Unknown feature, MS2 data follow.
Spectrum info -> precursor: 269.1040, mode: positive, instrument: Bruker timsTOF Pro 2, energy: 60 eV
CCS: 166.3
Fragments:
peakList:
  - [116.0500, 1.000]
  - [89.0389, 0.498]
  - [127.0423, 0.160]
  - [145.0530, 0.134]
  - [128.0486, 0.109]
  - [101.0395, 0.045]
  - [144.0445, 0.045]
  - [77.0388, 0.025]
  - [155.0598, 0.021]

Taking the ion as [M+H]+, the neutral mass is 269.1040 - 1.0073 = 268.0967 Da.
Taking C14H12N4O2 from the 21 candidates at 10 ppm (+2.6 ppm error, RDBE 11).
My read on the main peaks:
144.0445 C9H6NO+, loss of C5H7N3O
128.0486 C9H6N+, loss of C5H7N3O2
127.0423 C9H5N+, loss of C5H8N3O2
116.0500 C8H6N+, loss of C6H7N3O2
Possible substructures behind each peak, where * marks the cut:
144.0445 *c1cc(O)nc2ccccc12
128.0486 *c1cc(*)c2ccccc2n1
127.0423 *c1cc(*)c2ccccc2n1
Answer: 2-hydroxy-N-(1-methyl-1H-pyrazol-4-yl)quinoline-4-carboxamide; C14H12N4O2; Cn1cc(NC(=O)c2cc(O)nc3ccccc23)cn1
